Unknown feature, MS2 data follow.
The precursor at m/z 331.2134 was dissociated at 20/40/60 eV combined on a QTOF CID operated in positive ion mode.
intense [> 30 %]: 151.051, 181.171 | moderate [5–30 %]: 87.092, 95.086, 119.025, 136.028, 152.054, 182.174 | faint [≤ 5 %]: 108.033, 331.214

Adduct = [M+H]+
Formula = C18H26N4O2
Smiles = C1C2CCC1C(N1CCN(C(=O)Nc3ccnc(OC)c3)CC1)C2
